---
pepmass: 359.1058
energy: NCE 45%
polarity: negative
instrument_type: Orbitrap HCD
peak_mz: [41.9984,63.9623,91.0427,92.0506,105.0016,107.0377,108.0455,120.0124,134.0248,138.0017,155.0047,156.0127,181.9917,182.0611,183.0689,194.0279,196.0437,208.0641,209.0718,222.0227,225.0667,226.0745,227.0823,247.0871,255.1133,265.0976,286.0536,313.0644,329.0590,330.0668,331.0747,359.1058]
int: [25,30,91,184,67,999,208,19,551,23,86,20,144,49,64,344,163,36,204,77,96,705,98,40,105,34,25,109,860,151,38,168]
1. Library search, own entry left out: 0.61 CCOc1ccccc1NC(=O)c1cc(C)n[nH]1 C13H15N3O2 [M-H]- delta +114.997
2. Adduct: [M-H]-
3. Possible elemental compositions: C13H27Cl2N2O3P (-1.6 ppm), C17H23F2O2PS (+1.8 ppm), C16H22FO6P (-2.0 ppm), C18H20N2O4S (-3.6 ppm), C15H30Cl2OS2 (+4.3 ppm); 54 CHNOPSFCl formulas within 5 ppm
4. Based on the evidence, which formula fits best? C18H20N2O4S
5. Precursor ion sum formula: C18H19N2O4S-
6. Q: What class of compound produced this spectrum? Benzene and substituted derivatives / Anilides
7. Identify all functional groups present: amide; aniline nitrogen; sulfonamide; benzene ring
8. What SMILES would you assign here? c1ccc(NC(=O)c2ccccc2NS(=O)(=O)C2CC2)c(OCC)c1
